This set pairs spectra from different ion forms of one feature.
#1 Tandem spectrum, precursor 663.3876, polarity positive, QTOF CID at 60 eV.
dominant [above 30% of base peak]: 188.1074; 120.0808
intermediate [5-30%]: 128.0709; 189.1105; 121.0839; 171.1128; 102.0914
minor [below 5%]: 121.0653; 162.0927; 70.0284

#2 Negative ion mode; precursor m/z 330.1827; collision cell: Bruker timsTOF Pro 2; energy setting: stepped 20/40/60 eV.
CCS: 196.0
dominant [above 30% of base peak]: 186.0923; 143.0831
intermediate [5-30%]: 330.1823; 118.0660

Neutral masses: 331.1902 from 663.3876 as [2M+H]+; 331.1900 from 330.1827 as [M-H]-.
{"formula": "C18H25N3O3", "fragments": "from the [2M+H]+ precursor, 188.1074 C12H14NO+; 171.1128 C8H15N2O2+; 128.0709 C6H10NO2+; 120.0808 C8H10N+; 102.0914 C5H12NO+", "smiles": "CC(NC(=O)N1CCOCC1C)c1ccc(NC(=O)C2CC2)cc1"}
